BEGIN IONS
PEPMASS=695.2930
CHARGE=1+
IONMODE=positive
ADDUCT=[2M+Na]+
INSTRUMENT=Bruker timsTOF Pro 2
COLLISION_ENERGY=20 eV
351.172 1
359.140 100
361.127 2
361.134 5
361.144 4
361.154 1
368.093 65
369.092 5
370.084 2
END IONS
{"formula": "C17H24N2O3S", "rdbe": "7"}
